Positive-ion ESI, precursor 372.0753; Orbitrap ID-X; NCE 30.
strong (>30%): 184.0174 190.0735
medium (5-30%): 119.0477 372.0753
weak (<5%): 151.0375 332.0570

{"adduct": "[M+H]+", "neutral_mass": "371.0688", "precursor_ion": "C16H14N5O4S+", "fragments": "332.0570 C14H12N4O4S+; 184.0174 C6H6N3O2S+; 119.0477 C6H5N3+", "formula": "C16H13N5O4S", "rdbe": "13", "groups": "aniline nitrogen; nitrile; sulfonamide; benzene ring; pyridine", "smiles": "N#CCN(c1ccc2c(c1)OCCO2)S(=O)(=O)c1ccc2nncn2c1", "name": "N-(CYANOMETHYL)-N-(2,3-DIHYDRO-1,4-BENZODIOXIN-6-YL)-[1,2,4]TRIAZOLO[4,3-A]PYRIDINE-6-SULFONAMIDE"}
